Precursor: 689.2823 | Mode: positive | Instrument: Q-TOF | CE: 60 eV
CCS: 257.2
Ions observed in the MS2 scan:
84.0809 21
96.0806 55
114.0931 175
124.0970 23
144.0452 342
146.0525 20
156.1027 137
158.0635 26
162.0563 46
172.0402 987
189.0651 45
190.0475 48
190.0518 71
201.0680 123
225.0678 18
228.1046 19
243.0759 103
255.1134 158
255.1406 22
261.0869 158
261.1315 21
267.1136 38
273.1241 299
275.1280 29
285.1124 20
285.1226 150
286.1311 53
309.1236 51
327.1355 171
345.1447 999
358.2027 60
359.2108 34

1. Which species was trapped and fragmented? [2M+H]+
2. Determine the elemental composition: C18H20N2O5
3. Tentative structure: O=C(O)CCN(CC1CCCO1)C(=O)c1cc2ccccc2c(=O)[nH]1
4. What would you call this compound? 3-[1-(1-oxo-1,2-dihydroisoquinolin-3-yl)-N-[(oxolan-2-yl)methyl]formamido]propanoic acid
